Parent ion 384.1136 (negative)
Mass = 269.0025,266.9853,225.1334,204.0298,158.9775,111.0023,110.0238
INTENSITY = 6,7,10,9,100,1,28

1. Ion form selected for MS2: [M-H]-
2. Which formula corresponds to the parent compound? C19H25Cl2NO3
3. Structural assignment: CCOC1CC(O)(CNC(=O)C2CC2c2cccc(Cl)c2Cl)C1(C)C
4. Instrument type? Bruker timsTOF Pro 2
5. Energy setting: 40 eV
6. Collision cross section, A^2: 191.9
